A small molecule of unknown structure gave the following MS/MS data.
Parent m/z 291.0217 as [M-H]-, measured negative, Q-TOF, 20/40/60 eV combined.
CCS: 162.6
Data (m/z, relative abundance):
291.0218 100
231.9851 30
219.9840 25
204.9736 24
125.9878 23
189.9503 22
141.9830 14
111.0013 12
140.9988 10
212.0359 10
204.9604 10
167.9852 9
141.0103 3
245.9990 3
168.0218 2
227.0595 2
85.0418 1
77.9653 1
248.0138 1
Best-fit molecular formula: C10H13ClN2O4S. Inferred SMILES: COc1ccc(S(=O)(=O)NC(C)C(N)=O)cc1Cl.
